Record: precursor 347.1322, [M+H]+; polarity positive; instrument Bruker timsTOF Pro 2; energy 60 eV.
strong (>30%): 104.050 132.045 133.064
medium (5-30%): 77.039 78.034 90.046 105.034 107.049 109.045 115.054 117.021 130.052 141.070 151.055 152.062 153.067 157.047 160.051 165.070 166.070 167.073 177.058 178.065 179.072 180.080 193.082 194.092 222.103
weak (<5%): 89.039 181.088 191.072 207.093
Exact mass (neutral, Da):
346.1241
Q: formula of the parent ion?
C17H17F2N4O2+
Q: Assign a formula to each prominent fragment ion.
160.051 C8H6N3O+; 133.064 C9H9O+; 132.045 C8H6NO+; 104.050 C7H6N+; 77.039 C6H5+
The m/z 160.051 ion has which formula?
C8H6N3O+
Q: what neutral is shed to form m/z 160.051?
C9H11F2NO
Do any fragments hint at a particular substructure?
105.034 = benzoyl; 77.039 = phenyl
Neutral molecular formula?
C17H16F2N4O2
Hydrogen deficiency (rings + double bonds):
11
Which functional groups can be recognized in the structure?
amide, benzene ring
Give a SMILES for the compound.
CN(Cc1cccc(OC(F)F)c1)C(=O)c1ccc2c(c1)nnn2C
